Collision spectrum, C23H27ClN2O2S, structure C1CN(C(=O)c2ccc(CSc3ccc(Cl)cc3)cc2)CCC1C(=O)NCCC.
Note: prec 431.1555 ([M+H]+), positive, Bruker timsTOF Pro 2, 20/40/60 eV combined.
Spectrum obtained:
Mid-size peaks [5 to 30%] at m/z 89.0386 [C7H5+] / 110.0967 [C7H12N+] / 153.1396 [C9H17N2+] / 233.0190 [C13H10ClS+].
Big peaks [over 30%] at m/z 90.0465 [C7H6+] / 118.0416 / 261.0140 [C14H10ClOS+] / 431.1560 [C23H28ClN2O2S+].
